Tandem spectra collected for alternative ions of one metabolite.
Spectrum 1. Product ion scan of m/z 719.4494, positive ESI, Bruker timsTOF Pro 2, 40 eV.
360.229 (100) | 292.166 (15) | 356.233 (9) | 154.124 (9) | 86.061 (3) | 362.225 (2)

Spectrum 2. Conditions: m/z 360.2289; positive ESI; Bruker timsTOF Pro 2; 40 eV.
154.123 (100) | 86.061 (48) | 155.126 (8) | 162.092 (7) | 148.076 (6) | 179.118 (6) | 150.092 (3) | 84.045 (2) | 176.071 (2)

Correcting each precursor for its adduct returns 359.2211 from 719.4494 as [2M+H]+, 359.2216 from 360.2289 as [M+H]+.
- Molecular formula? C20H29N3O3
- Main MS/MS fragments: from the [2M+H]+ precursor, 360.229 C20H30N3O3+; 292.166 C15H22N3O3+; 154.124 C9H16NO+
- Please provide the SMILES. CNC(=O)c1cccc(CCNC(=O)C2COCCN2C2CCCC2)c1
- Compound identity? 4-cyclopentyl-N-{2-[3-(methylcarbamoyl)phenyl]ethyl}morpholine-3-carboxamide
